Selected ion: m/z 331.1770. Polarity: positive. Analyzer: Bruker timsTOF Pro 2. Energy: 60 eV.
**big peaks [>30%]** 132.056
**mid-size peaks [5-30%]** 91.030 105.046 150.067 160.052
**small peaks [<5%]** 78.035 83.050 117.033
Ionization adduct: [M+H]+
Give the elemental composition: C17H22N4O3
Please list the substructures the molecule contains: amide; pyridine; morpholine; imidazole
Best-matching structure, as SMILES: Cn1cnc2c(C(=O)N3CC(C)(C)OC4(CCOC4)C3)ccnc21
